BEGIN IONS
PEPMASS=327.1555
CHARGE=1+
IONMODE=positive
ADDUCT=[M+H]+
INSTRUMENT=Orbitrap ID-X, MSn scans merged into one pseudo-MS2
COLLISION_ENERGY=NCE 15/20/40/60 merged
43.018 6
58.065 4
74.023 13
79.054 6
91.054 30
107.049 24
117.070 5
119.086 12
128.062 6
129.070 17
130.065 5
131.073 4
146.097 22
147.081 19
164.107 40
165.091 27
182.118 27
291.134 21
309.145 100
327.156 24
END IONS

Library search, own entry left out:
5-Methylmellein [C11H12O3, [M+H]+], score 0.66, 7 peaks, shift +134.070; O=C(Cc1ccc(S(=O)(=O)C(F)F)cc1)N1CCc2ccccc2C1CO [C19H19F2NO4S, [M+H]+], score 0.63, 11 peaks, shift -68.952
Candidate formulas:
C16H26N2OS2 (-1.3 ppm), C15H22N2O6 (+1.3 ppm), C24H19F (+3.5 ppm); 25 CHNOPSFCl formulas within 5 ppm
Formula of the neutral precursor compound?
C15H22N2O6
Main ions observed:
309.145 C15H21N2O5+; 182.118 C10H16NO2+; 165.091 C10H13O2+; 164.107 C10H14NO+; 91.054 C7H7+
Into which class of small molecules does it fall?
Amino acids, peptides, and analogues
Structure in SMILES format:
CC(NC(=O)C(N)CC(O)C(=O)O)C(O)C12CC1CC=CC2=O
